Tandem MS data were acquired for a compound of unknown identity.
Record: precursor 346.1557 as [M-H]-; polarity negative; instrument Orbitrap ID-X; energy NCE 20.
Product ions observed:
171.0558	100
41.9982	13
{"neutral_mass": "347.1634", "diagnostic_ions": "41.9982 = cyanate", "formula": "C21H21N3O2", "smiles": "O=C(NCc1cccc2cc[nH]c12)N1CCC2(C1)OCc1ccccc12", "name": "N-[(1H-indol-7-yl)methyl]-3H-spiro[2-benzofuran-1,3'-pyrrolidine]-1'-carboxamide"}
